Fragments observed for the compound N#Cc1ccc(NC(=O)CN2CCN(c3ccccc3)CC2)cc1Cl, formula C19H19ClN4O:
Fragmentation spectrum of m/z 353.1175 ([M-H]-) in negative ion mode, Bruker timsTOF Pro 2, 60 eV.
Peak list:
115.0307 / 100 = C7H3N2-; 151.0074 / 69 = C7H4ClN2-; 191.0016 / 48 = C9H4ClN2O-; 155.0257 / 3 = C9H3N2O-
